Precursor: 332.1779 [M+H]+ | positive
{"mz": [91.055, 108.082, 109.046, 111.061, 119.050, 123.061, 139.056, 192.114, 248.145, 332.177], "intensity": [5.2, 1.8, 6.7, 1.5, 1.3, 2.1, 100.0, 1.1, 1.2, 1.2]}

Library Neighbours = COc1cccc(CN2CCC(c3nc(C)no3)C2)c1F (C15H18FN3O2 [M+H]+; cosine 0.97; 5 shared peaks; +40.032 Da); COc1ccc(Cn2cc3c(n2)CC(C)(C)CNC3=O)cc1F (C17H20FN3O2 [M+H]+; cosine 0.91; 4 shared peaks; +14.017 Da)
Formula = C18H22FN3O2
Fragments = 139.056 C8H8FO+; 109.046 C7H6F+; 91.055 C7H7+
Diagnostic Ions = 109.046 = fluorobenzyl, 91.055 = benzyl/tropylium
Smiles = C12CCCC1(c1nc(C)no1)CN(Cc1cc(CO)ccc1F)C2
Instrument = Bruker timsTOF Pro 2
Collision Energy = 40 eV
Ccs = 177.6
